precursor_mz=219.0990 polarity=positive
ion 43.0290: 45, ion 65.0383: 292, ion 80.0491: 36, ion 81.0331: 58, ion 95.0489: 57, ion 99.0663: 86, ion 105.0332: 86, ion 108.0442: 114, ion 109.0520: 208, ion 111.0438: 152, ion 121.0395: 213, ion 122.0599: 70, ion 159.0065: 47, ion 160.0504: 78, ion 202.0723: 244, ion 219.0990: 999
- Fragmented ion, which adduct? [M+H]+
- What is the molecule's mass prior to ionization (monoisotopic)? 218.0916
- Formula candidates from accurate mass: C9H10N6O (+0.5 ppm), C11H13F3O (-0.6 ppm), C14H12F2 (+4.7 ppm); 5 CHNOPSFCl formulas within 5 ppm
- Suggest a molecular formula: C9H10N6O
- Precursor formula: C9H11N6O+
- Which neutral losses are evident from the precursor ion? H3N (ammonia) to 202.0723
- Rings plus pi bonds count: 8
- Translate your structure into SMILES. Nc1n[nH]c(N)c1N=Nc1ccc(O)cc1
- MS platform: Orbitrap ID-X
- Energy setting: NCE 20/30/60 merged
